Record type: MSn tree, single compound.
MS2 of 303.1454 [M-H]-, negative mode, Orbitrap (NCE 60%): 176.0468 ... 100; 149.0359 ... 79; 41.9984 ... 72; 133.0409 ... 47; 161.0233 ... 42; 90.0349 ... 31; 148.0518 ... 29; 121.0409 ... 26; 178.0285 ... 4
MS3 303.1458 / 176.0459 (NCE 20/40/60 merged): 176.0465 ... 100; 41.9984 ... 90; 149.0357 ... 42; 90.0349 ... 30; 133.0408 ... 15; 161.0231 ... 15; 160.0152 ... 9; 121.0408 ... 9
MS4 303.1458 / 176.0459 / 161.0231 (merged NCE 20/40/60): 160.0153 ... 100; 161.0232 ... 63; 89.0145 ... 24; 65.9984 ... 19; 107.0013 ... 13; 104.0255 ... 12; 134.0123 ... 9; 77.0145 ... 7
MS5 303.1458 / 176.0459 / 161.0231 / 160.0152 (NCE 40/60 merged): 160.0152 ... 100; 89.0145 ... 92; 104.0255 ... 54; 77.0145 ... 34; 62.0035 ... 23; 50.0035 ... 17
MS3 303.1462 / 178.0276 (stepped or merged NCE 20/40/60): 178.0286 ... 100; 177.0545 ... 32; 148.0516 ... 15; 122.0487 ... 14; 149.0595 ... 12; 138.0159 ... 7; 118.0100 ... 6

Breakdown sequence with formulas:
C15H19N4O3-, minus C7H13NO gives C8H6N3O2-, minus CH3 gives C7H3N3O2-, minus H gives C7H2N3O2-
FORMULA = C15H20N4O3
SMILES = CC1CCN(C(=O)C(=O)N2CCc3c(nc[nH]c3=O)C2)CC1
